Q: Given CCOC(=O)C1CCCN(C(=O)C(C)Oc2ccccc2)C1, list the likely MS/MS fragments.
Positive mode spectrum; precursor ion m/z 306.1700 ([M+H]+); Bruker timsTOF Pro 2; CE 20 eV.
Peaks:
121.066	48
156.103	26
158.119	47
166.087	98
184.134	46
212.129	42
260.129	20
306.171	100
Collision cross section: 170.2
